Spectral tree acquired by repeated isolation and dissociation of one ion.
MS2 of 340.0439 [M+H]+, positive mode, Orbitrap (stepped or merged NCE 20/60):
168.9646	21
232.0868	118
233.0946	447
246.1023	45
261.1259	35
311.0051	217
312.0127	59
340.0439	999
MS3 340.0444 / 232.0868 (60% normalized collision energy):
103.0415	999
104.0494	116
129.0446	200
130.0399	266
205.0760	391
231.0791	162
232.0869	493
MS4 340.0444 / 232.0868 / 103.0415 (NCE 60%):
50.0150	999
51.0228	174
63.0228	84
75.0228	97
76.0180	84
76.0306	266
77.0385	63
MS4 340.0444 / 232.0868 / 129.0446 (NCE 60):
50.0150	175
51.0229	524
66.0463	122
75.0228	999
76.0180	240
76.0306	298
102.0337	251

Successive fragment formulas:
C17H15BrN3+, minus C2H5Br gives C15H10N3+
formula	C17H14BrN3
smiles	CCn1c2ccccc2n2cc(-c3ccc(Br)cc3)nc12
